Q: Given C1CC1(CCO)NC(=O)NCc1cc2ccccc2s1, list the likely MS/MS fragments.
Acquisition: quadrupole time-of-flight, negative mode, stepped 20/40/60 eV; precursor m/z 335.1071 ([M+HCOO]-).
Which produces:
add_peak(133.011, 0.696) add_peak(162.038, 0.151) add_peak(188.017, 0.278) add_peak(259.091, 0.719) add_peak(289.101, 1.000)
Ion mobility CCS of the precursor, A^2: 182.7
